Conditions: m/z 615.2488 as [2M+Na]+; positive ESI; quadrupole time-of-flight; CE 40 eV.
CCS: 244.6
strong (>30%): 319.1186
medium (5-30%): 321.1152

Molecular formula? C15H21ClN2O2.
